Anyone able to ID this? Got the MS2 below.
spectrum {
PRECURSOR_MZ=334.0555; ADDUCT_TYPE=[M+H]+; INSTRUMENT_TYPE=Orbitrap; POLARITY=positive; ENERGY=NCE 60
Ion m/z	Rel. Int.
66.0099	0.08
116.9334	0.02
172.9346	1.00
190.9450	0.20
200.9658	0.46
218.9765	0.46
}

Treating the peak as [M+H]+ leaves a neutral of 334.0555 - 1.0073 = 333.0482 Da.
Allowing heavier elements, C15H16BrN3O fits at +1.6 ppm (RDBE 9).
Subformula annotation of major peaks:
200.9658 C6H6BrN2O+, loss of C9H11N
172.9346 C4H2BrN2O+, loss of C11H15N
Suggested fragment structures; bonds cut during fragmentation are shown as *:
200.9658 *C(=O)c1nn(CC)cc1Br
172.9346 *C(=O)c1nn(*)cc1Br
Final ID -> CCn1cc(Br)c(C(=O)Nc2ccc3c(c2)CCC3)n1 | C15H16BrN3O
